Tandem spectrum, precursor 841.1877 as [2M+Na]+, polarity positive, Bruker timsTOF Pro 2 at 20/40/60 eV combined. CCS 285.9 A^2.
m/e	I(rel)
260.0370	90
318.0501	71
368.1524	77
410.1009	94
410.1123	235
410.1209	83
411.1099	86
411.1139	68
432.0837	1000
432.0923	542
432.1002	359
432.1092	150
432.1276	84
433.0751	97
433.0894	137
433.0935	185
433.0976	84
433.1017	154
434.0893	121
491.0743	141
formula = C22H19NO5S
precursor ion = C44H38N2NaO10S2+
rdbe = 14
smiles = c12c(oc3ccccc3c1=O)C(=O)N(C1CCS(=O)(=O)C1)C2c1ccc(C)cc1
